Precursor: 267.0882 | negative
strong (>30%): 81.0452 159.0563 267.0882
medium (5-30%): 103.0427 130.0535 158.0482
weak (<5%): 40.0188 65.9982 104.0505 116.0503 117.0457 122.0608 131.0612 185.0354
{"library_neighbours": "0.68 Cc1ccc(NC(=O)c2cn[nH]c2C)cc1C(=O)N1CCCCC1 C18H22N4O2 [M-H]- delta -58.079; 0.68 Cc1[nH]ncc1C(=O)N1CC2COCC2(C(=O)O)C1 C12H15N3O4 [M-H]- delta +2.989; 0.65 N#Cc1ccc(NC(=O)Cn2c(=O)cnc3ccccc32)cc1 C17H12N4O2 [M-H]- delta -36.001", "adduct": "[M-H]-", "neutral_mass": "268.0960", "candidate_formulas": "C14H20OS2 (-0.3 ppm), C10H17FO7 (-1.3 ppm), C14H12N4O2 (-2.0 ppm), C9H12F4N4O (+2.8 ppm), C11H21FO2S2 (-4.6 ppm); 10 CHNOPSFCl formulas within 5 ppm", "formula": "C14H12N4O2", "groups": "amide, benzene ring, pyrazole", "smiles": "Cc1[nH]ncc1C(=O)Nc1cccc(-c2cnco2)c1", "instrument": "Orbitrap ID-X, MSn scans merged into one pseudo-MS2", "collision_energy": "NCE 20/30/40/60 merged"}
